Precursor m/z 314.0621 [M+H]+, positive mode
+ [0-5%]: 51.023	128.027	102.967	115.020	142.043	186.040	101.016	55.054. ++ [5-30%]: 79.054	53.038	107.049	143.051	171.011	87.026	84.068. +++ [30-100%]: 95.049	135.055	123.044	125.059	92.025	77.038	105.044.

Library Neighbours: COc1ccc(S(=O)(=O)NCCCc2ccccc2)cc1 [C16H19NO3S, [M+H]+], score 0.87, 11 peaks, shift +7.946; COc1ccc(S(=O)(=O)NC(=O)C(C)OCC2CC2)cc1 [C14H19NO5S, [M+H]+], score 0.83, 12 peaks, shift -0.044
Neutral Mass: 313.0555
Formula: C12H15N3O3S2
Precursor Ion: C12H16N3O3S2+
Smiles: COc1ccc(S(=O)(=O)Nc2nnc(C(C)C)s2)cc1
Instrument: Orbitrap ID-X
Collision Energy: NCE 60
